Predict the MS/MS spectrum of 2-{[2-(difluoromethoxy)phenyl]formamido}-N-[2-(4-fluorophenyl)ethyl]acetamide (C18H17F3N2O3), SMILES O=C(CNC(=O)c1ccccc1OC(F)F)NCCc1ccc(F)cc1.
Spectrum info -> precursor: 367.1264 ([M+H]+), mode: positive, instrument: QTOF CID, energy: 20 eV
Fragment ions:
123.061:33 140.088:67 171.026:75 180.083:9 200.053:56 228.047:100 327.114:17 367.126:3
CCS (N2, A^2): 178.6
